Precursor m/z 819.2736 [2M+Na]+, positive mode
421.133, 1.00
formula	C20H22N4O3S
instrument	Bruker timsTOF Pro 2
collision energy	stepped 20/40/60 eV
ccs	261.7
